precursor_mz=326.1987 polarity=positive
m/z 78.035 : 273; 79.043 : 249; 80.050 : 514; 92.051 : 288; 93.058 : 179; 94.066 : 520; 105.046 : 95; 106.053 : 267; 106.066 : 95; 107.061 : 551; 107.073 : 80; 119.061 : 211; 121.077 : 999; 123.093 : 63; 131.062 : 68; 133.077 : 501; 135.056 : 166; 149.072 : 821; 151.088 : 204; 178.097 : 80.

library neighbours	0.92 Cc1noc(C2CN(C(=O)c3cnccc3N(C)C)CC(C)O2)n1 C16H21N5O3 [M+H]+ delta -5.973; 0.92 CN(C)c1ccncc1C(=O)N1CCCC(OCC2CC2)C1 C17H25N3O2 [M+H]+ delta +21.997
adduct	[M+H-NH3]+
formula	C18H26N6O
rdbe	9
smiles	CN(CC1CCCN(C)C1c1ccnn1C)c1ccnc(C(N)=O)c1
instrument	Bruker timsTOF Pro 2
collision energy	60 eV
ccs	184.5
